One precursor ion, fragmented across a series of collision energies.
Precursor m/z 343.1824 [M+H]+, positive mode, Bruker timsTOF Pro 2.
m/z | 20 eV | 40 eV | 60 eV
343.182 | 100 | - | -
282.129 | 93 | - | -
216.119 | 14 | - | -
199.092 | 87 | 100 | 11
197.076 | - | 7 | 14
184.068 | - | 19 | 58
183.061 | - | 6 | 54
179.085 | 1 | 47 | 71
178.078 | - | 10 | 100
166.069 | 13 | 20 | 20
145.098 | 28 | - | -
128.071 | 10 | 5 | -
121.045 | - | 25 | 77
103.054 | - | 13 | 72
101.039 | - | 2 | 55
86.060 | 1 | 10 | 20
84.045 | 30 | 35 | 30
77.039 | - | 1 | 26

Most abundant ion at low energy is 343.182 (C20H24FN2O2+); at high energy it is 178.078 (C14H10+).
fragments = 282.129 C18H17FNO+, 216.119 C14H15FN+, 199.092 C14H12F+, 197.076 C14H10F+, 179.085 C14H11+, 178.078 C14H10+, 145.098 C6H13N2O2+, 121.045 C8H6F+
formula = C20H23FN2O2
smiles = C1CNCC(CC(=O)NC(Cc2ccccc2)c2ccccc2F)O1
